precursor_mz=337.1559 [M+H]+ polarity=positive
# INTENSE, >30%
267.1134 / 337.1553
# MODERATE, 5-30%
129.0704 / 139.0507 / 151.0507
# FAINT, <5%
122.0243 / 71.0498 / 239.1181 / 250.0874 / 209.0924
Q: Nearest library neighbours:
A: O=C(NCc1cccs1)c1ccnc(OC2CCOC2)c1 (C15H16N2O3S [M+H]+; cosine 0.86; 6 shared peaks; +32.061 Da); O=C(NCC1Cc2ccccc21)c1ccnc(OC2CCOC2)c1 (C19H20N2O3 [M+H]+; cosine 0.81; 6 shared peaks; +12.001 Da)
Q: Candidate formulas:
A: C20H20N2O3 (+3.7 ppm), C15H26FO5P (-4.7 ppm), C17H24ClF3O (+5.5 ppm); 51 CHNOPSFCl formulas within 10 ppm
Q: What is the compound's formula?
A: C20H20N2O3
Q: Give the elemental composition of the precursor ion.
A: C20H21N2O3+
Q: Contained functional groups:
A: amide, benzene ring, pyridine
Q: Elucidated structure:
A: O=C(NC1C2Cc3ccccc3C21)c1ccnc(OC2CCOC2)c1
Q: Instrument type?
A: Bruker timsTOF Pro 2
Q: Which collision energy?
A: 20 eV
Q: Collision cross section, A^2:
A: 189.3
